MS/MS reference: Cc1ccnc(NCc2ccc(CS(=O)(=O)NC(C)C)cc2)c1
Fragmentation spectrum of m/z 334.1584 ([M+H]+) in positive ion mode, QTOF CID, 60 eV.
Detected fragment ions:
77.040;22 "C6H5+", 78.047;23 "C6H6+", 80.051;38 "C5H6N+", 81.058;32, 91.055;29 "C7H7+", 92.054;10 "C3H10NS+", 93.071;3 "C7H9+", 103.055;43 "C8H7+", 104.063;100 "C8H8+", 108.069;82 "C6H8N2+", 119.074;4 "C8H9N+", 121.077;4 "C7H9N2+".
